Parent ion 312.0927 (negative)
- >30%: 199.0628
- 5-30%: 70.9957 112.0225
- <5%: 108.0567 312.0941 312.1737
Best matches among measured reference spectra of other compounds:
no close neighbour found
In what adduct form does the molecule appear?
[M-H]-
Formula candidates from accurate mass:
C15H21ClNO2P (+0.4 ppm), C9H14F3N5O4 (+0.6 ppm), C15H15N5OS (+0.8 ppm), C13H20N3O2PS (-4.5 ppm), C9H18Cl2FN7 (+4.8 ppm); 22 CHNOPSFCl formulas within 5 ppm
What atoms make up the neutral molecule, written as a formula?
C15H15N5OS
Canonical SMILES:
Cc1nc(-c2cccc(NC(=O)c3sc(C)nc3C)c2)n[nH]1
Instrument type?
Orbitrap ID-X
Energy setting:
NCE 30
